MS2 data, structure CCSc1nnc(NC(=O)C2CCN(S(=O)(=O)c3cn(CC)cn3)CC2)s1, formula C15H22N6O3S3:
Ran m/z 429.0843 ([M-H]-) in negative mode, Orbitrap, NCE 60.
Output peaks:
(310.0967,100),(268.0750,3) "C11H14N3O3S-",(174.0332,18),(159.0224,39),(152.0819,3),(151.0742,2),(150.0663,27),(130.9609,4),(68.0010,3),(57.9751,7) "CNS-",(41.0140,4)
